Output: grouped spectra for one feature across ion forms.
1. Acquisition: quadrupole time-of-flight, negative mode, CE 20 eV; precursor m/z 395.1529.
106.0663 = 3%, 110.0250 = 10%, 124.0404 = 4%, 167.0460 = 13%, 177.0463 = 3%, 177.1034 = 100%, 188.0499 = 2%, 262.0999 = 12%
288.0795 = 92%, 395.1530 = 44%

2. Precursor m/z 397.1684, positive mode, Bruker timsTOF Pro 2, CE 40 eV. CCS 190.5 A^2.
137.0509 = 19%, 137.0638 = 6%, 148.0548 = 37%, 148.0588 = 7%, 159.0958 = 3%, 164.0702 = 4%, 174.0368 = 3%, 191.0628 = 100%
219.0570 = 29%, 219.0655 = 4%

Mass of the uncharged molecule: 396.1602 from 395.1529 as [M-H]-, 396.1611 from 397.1684 as [M+H]+.
formula	C21H21FN4O3
fragments	from the [M-H]- precursor, 288.0795 C14H11FN3O3-, 262.0999 C13H13FN3O2-, 177.1034 C10H13N2O-, 124.0404 C6H6NO2-, 110.0250 C5H4NO2-
smiles	c1cc(C)ccc1NC(=O)CN(C)C(=O)CCc1nc(-c2ccc(F)cc2)no1
